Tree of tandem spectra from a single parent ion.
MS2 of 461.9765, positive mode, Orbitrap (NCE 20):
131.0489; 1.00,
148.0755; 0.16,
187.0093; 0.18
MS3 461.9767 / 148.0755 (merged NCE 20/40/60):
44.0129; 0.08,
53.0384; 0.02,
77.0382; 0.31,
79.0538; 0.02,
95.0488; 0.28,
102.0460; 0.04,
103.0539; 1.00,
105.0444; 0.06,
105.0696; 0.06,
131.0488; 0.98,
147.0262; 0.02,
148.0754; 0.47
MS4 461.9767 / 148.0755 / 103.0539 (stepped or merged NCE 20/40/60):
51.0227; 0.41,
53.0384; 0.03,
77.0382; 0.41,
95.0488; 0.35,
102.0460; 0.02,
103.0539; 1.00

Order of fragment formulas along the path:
C18H16Cl4N3OS+, minus C9H6Cl4N2S gives C9H10NO+, minus CH3NO gives C8H7+
Ionized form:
[M+H]+
Which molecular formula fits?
C18H15Cl4N3OS
Superclass/class:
Phenylpropanoids and polyketides > Cinnamic acids and derivatives > Cinnamic acid amides
Connectivity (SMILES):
O=C(C=Cc1ccccc1)NC(NC(=S)Nc1ccc(Cl)cc1)C(Cl)(Cl)Cl
